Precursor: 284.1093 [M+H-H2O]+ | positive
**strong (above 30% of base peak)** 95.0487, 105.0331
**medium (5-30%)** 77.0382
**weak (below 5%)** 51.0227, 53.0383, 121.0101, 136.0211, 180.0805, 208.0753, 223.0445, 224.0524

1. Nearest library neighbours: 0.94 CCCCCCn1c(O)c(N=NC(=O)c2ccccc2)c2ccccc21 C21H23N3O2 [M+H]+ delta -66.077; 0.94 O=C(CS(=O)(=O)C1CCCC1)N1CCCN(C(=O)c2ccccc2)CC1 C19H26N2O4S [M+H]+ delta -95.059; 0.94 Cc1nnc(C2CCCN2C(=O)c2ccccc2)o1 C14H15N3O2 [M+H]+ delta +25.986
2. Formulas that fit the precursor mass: C10H22ClFN3O2P (+1.2 ppm), C17H19NO2S (-3.5 ppm), C8H21FN5O2PS (-3.9 ppm), C15H18F3NS (+4.6 ppm); 21 CHNOPSFCl formulas within 5 ppm
3. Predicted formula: C17H19NO2S
4. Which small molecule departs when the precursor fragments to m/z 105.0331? C10H13NS
5. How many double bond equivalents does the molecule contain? 9
6. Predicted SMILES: CC(C)n1cccc(C(O)CC(=O)c2ccccc2)c1=S
7. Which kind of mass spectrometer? Orbitrap ID-X
8. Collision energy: 60% (normalized)
